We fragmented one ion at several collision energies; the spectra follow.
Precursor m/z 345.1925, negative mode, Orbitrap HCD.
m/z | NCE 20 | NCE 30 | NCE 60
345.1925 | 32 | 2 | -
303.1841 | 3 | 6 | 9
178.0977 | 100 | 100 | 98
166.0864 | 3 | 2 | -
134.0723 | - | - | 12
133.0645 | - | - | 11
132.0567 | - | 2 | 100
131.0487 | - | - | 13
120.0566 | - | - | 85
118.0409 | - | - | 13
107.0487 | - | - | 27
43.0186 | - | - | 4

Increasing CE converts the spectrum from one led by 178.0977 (C9H12N3O-) to one led by 132.0567 (C7H6N3-).
1. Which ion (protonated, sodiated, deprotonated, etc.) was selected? [M-H]-
2. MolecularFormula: C18H26N4O3
3. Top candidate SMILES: C1CN(c2ccc(NC(=O)C3(NC(C)=O)CCCCC3)nc2)CCO1
